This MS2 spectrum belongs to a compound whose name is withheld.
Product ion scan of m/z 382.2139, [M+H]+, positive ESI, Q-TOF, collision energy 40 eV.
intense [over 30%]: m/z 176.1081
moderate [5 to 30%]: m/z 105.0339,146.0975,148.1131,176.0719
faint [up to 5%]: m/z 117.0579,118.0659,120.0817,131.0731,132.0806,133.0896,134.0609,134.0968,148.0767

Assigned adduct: [M+H]+. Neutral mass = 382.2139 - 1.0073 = 381.2066 Da.
10 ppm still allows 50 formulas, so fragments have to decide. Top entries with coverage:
C19H28FN3O4 +0.6 ppm, 97%
C20H32NO4P -0.7 ppm, 97%
C22H27N3O3 +3.6 ppm, 97%
C15H24FN9O2 +7.7 ppm, 98%
Fragment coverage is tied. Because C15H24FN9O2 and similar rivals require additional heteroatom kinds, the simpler C22H27N3O3 is chosen (+3.6 ppm; RDBE 11).
Product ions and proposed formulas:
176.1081 C11H14NO+, loss of C11H14N2O2
176.0719 C10H10NO2+, loss of C12H18N2O
148.1131 C10H14N+, loss of C12H14N2O3
146.0975 C10H12N+, loss of C12H16N2O3
134.0609 C8H8NO+, loss of C14H20N2O2
118.0659 C8H8N+, loss of C14H20N2O3
105.0339 C7H5O+, loss of C15H23N3O2; benzoyl
Fragment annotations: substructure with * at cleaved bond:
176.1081 *Cc1ccccc1N1CCOCC1
176.0719 *C(=O)CCNC(=O)c1ccccc1
134.0609 *CNC(=O)c1ccccc1
118.0659 *c1ccccc1CN(*)C
The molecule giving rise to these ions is CN(Cc1ccccc1N1CCOCC1)C(=O)CCNC(=O)c1ccccc1 (C22H27N3O3).
